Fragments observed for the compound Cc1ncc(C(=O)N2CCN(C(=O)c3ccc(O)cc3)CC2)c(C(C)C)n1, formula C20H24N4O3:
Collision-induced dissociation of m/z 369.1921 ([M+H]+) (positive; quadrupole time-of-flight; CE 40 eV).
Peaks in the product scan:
strong (>30%): 163.0874 [C9H11N2O+] 121.0292 [C7H5O2+]
medium (5-30%): 249.1718 [C13H21N4O+] 145.0772 [C9H9N2+] 135.0926 [C8H11N2+]
weak (<5%): 122.0609 [C7H8NO+] 118.0660 [C8H8N+] 94.0661 [C6H8N+] 93.0343 [C6H5O+]
